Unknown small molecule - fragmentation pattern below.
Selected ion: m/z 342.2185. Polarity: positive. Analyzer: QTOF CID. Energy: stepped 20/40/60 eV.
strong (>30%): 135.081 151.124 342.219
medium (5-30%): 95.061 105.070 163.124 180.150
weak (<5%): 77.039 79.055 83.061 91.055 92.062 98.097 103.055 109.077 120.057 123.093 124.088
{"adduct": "[M+H]+", "neutral_mass": "341.2103", "precursor_ion": "C20H28N3O2+", "fragments": "180.150 C10H18N3+, 163.124 C10H15N2+, 151.124 C9H15N2+, 135.081 C9H11O+, 95.061 C5H7N2+", "diagnostic_ions": "91.055 = benzyl/tropylium, 77.039 = phenyl", "formula": "C20H27N3O2", "rdbe": "9", "groups": "amide, methoxy, benzene ring, pyrrolidine, pyrazole", "smiles": "COc1cc(CC(=O)N2CC(c3cnn(C)c3)C(C)(C)C2)ccc1C"}
